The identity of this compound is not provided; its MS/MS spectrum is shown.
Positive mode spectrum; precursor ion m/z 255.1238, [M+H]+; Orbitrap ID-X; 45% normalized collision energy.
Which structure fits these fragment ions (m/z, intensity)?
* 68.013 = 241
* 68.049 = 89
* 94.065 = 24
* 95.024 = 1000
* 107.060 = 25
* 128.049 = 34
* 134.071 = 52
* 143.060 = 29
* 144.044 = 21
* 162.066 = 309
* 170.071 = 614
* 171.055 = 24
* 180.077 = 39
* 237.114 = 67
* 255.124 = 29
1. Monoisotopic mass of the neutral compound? 254.1168
2. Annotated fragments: 237.114 C14H13N4+, 170.071 C10H8N3+, 162.066 C8H8N3O+, 134.071 C7H8N3+
3. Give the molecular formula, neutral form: C14H14N4O
4. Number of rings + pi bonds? 10
5. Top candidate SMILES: Nc1nc(C2CC2)ncc1C(=O)Nc1ccccc1
